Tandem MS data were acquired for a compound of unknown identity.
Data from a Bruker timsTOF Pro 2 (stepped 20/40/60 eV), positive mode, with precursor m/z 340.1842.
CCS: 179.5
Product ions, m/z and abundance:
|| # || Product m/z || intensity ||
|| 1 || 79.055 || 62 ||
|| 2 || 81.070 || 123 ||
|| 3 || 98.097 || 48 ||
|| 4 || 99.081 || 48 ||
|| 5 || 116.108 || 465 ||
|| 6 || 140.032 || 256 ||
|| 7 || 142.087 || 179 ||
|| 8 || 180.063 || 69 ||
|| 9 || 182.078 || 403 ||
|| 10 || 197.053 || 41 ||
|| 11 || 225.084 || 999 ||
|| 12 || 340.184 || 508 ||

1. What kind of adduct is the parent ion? [M+H]+
2. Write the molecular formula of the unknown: C17H23F2N3O2
3. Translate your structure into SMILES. O=C(NC1CCN(c2c(F)cccc2F)C1)N1CCC(CO)CC1
